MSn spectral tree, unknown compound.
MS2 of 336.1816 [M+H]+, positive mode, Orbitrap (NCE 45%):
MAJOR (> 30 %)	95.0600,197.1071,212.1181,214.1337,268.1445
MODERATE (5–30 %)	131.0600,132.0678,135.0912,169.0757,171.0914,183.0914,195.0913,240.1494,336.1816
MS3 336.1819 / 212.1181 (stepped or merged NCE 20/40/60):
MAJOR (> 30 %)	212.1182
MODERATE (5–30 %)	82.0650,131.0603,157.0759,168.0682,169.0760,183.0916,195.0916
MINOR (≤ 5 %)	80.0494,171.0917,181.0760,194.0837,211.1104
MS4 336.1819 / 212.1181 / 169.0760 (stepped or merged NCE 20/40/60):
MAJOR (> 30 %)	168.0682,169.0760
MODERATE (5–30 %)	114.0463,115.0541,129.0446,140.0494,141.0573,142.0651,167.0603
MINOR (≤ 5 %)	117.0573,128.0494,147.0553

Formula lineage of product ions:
C19H22N5O+, minus C6H8N2O gives C13H14N3+, minus C2H5N gives C11H9N2+
1. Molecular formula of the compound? C19H21N5O
2. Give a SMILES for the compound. CC(C(=O)N1CCC(c2ccc3cccnc3n2)CC1)n1cccn1
